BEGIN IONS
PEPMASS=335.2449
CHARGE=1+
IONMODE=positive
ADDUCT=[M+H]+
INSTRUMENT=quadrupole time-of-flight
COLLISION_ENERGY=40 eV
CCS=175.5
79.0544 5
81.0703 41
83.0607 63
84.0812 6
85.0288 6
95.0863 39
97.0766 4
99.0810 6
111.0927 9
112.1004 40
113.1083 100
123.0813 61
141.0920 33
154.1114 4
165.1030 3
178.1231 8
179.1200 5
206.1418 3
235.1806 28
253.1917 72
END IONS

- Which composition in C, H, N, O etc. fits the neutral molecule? C18H30N4O2
- Report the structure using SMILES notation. CCN1CCN(C(=O)CCC2CCC(C)O2)CC1c1nccn1C
